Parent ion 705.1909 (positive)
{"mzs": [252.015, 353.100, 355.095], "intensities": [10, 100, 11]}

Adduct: [2M+H]+
Neutral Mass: 352.0915
Formula: C16H20N2O3S2
Fragments: 252.015 C11H10NO2S2+
Smiles: CS(=O)(=O)c1ccc(-c2nc(CN3CCCC3CO)cs2)cc1
Instrument: Bruker timsTOF Pro 2
Collision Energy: stepped 20/40/60 eV
Ccs: 237.8
